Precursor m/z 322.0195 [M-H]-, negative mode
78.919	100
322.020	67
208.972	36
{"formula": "C13H14BrN3O2", "smiles": "Cc1cnc(NC(=O)c2cc(C(C)C)no2)c(Br)c1", "instrument": "Bruker timsTOF Pro 2", "collision_energy": "20/40/60 eV combined", "ccs": "172.3"}
